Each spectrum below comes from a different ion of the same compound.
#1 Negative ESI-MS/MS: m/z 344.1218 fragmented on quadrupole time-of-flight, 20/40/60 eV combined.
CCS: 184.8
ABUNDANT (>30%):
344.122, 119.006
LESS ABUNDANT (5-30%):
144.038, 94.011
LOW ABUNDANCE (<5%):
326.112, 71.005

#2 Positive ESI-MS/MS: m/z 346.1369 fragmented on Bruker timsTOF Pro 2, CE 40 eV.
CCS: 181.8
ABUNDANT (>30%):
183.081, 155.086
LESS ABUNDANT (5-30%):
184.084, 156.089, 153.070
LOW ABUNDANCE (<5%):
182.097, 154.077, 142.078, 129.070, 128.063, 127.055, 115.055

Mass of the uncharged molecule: 345.1291 from 344.1218 as [M-H]-, 345.1296 from 346.1369 as [M+H]+.
Q: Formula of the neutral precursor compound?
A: C18H17F2N3O2
Q: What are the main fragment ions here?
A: from the [M+H]+ precursor, 183.081 C13H11O+, 155.086 C12H11+, 153.070 C12H9+
Q: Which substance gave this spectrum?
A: N-{1-[5-(difluoromethyl)-1,2,4-oxadiazol-3-yl]ethyl}-2,6-dimethylnaphthalene-1-carboxamide
Q: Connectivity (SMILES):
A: Cc1ccc2c(C(=O)NC(C)c3noc(C(F)F)n3)c(C)ccc2c1
